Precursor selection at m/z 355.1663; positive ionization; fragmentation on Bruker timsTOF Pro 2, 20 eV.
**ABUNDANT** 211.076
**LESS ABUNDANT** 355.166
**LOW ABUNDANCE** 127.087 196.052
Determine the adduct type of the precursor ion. [M+H]+. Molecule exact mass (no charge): 354.1580. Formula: C20H22N2O4. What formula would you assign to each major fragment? 211.076 C14H11O2+; 127.087 C6H11N2O+. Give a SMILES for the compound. COc1ccccc1-c1ccccc1C(=O)N1CC(O)C(CC(N)=O)C1.
